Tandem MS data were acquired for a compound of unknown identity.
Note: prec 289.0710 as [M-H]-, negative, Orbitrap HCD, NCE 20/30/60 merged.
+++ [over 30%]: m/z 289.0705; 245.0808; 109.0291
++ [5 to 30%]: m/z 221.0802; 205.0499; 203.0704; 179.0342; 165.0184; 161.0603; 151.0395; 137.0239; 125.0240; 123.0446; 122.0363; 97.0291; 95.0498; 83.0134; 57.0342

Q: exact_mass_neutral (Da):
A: 290.0790
Q: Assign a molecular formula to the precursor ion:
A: C15H13O6-
Q: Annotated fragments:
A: 245.0808 C14H13O4-; 203.0704 C12H11O3-; 125.0240 C6H5O3-; 123.0446 C7H7O2-; 109.0291 C6H5O2-
Q: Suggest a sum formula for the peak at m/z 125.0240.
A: C6H5O3-
Q: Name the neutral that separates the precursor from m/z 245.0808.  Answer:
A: CO2
Q: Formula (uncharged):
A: C15H14O6
Q: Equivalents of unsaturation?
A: 9
Q: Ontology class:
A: Phenylpropanoids and polyketides > Flavonoids > Flavans
Q: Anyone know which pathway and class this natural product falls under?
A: Shikimates and Phenylpropanoids / Flavonoids
Q: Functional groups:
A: phenol, alcohol, benzene ring
Q: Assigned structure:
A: Oc1cc(O)c2c(c1)OC(c1ccc(O)c(O)c1)C(O)C2
